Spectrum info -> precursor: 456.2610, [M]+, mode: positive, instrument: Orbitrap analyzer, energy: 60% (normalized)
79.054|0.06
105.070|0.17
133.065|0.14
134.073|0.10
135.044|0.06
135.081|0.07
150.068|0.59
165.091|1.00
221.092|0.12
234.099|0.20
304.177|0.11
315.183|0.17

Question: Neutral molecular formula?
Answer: C24H34N5O4+
Question: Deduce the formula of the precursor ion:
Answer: C24H34N5O4+
Question: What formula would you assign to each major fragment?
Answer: 315.183 C17H23N4O2+; 304.177 C15H22N5O2+; 234.099 C10H12N5O2+; 165.091 C10H13O2+; 150.068 C9H10O2+; 134.073 C9H10O+; 133.065 C9H9O+; 105.070 C8H9+
Question: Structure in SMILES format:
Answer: COc1ccc(CC[N+]2=C3N=C4C(C(=O)N(CCC(C)C)C(=O)N4C)N3CCC2)cc1OC
